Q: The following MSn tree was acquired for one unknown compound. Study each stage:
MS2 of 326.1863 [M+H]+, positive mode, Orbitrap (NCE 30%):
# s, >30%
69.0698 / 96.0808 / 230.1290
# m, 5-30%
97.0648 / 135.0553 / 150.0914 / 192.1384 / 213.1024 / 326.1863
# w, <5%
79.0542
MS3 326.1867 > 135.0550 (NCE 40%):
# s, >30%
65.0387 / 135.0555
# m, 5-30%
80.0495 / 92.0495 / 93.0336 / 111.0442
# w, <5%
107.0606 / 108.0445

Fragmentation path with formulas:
C19H24N3O2+ -(C12H17NO)-> C7H7N2O+
Formula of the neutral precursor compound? C19H23N3O2. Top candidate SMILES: O=C(C1CCCC1)N1CC2CCC2(Nc2nc3ccccc3o2)C1.
